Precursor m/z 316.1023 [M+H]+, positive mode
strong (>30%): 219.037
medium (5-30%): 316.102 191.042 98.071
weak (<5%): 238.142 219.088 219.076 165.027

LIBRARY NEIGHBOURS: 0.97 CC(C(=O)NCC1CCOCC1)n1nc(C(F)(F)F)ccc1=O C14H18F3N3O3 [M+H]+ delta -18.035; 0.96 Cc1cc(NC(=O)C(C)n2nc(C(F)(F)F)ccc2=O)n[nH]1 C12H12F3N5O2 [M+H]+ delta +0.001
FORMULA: C12H12F3N5O2
FRAGMENTS: 219.037 C8H6F3N2O2+; 191.042 C7H6F3N2O+; 165.027 C5H4F3N2O+; 98.071 C4H8N3+
SMILES: CC(C(=O)Nc1cnn(C)c1)n1nc(C(F)(F)F)ccc1=O
INSTRUMENT: Orbitrap ID-X
COLLISION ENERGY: NCE 15%
